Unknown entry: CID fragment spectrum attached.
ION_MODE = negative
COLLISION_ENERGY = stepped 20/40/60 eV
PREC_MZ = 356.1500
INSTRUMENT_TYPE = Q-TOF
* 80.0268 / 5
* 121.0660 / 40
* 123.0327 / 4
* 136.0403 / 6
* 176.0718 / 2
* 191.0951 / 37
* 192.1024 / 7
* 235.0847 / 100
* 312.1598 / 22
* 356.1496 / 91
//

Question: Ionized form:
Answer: [M-H]-
Question: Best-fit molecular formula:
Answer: C20H23NO5
Question: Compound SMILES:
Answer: c1cc(C)cc(C)c1OCc1ccc(C(=O)N2CCCC(C(=O)O)C2)o1
